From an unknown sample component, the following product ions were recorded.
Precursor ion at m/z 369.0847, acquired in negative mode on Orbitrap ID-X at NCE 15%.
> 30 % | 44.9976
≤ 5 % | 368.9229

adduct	[M+HCOO]-
precursor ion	C12H16F3N4O4S-
formula	C11H15F3N4O2S
rdbe	5
smiles	CN(C1CCN(c2cc(C(F)(F)F)ncn2)C1)S(C)(=O)=O
